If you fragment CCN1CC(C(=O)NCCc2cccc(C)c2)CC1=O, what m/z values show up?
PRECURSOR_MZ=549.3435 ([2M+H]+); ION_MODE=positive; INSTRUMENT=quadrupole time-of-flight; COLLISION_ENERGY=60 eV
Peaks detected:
91.053 15 C7H7+
100.040 4 C4H6NO2+
112.075 16 C6H10NO+
119.085 100 C9H11+
136.113 6 C9H14N+
218.116 40 C13H16NO2+
275.176 4 C16H23N2O2+
